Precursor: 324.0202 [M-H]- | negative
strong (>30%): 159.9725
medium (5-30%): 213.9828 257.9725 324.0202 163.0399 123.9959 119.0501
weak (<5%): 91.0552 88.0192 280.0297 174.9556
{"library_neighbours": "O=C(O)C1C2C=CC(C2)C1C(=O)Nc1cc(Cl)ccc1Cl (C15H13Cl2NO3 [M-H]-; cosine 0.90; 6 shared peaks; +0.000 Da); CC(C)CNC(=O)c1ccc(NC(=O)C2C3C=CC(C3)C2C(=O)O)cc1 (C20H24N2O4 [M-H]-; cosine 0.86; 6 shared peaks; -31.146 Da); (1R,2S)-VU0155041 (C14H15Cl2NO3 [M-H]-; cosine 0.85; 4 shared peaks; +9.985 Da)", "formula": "C15H13Cl2NO3", "precursor_ion": "C15H12Cl2NO3-", "smiles": "O=C(O)C1C2C=CC(C2)C1C(=O)Nc1ccc(Cl)c(Cl)c1", "instrument": "Orbitrap ID-X, MSn scans merged into one pseudo-MS2", "collision_energy": "stepped or merged NCE 20/30/40/60"}
